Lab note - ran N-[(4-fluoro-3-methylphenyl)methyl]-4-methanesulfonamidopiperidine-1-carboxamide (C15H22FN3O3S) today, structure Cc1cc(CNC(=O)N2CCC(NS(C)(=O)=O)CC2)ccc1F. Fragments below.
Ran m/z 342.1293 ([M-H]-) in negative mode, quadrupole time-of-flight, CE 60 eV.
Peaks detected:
s [>30%] | 177.0713 93.9974 162.0474 63.9635
m [5-30%] | 78.9740 144.0368 78.9867 120.0126 90.9871
w [<5%] | 161.0385 161.0414
